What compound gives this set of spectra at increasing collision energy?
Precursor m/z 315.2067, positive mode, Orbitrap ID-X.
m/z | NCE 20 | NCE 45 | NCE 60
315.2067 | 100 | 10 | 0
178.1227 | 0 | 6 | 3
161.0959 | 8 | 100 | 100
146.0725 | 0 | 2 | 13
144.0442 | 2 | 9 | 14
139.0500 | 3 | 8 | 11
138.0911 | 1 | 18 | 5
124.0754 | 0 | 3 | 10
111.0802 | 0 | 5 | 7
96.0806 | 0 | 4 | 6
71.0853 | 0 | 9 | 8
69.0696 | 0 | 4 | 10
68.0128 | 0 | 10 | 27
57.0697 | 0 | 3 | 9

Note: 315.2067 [C19H27N2O2+] is the top peak at low CE, replaced by 161.0959 [C11H13O+] once the energy is high.
1. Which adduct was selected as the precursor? [M+H]+
2. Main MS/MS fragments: 161.0959 C11H13O+, 146.0725 C10H10O+, 144.0442 C9H6NO+, 139.0500 C6H7N2O2+, 138.0911 C8H12NO+, 69.0696 C5H9+, 68.0128 C3H2NO+
3. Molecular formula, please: C19H26N2O2
4. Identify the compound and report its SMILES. C1(C)(C)CC(=O)C=C(NNC(=O)c2ccc(C(C)(C)C)cc2)C1
